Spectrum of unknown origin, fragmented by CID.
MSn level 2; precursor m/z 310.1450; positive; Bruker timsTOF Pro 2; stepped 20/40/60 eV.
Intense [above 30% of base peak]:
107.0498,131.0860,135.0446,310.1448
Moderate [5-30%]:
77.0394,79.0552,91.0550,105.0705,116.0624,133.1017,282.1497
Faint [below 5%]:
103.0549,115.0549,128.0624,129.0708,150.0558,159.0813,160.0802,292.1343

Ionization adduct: [M+H]+. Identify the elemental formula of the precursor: C19H20NO3+. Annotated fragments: 135.0446 C8H7O2+; 131.0860 C10H11+; 107.0498 C7H7O+; 105.0705 C8H9+; 77.0394 C6H5+. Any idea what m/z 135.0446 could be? C8H7O2+. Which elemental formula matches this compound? C19H19NO3. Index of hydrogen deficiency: 11. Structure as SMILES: Cc1cccc(C2(C(=O)NCc3ccc(C(=O)O)cc3)CC2)c1.
